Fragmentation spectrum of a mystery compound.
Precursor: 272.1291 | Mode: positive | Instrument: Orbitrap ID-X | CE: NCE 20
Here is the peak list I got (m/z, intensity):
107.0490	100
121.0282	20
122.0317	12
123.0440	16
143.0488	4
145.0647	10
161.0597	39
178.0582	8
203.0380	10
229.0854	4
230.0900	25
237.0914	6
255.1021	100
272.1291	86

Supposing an [M+H]+ ion, M works out to 272.1291 - 1.0073 = 271.1218 Da.
Note: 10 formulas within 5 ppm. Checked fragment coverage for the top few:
C13H18FNO4 -0.6 ppm, 67%
C9H17N7OS +1.1 ppm, 70%
C7H19FN5O3P +3.2 ppm, 46%
C16H17NO3 +3.6 ppm, 83%
Alternative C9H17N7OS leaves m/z 145.0647 unexplained; C16H17NO3 annotates it as C10H9O+.
C16H17NO3 was retained as the molecular formula: +3.6 ppm, RDBE 9, best fragment agreement.
Taking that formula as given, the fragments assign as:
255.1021 C16H15O3+, loss of ammonia (H3N)
237.0914 C16H13O2+, loss of H5NO
161.0597 C10H9O2+, loss of C6H9NO
145.0647 C10H9O+, loss of C6H9NO2
123.0440 C7H7O2+, loss of C9H11NO
121.0282 C7H5O2+, loss of C9H13NO
107.0490 C7H7O+, loss of C9H11NO2; hydroxybenzyl
Has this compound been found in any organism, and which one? Gnetum parvifolium, Nelumbo nucifera and 5 more
Identification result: Norcoclaurine (C16H17NO3) with SMILES Oc1ccc(CC2NCCc3cc(O)c(O)cc32)cc1.
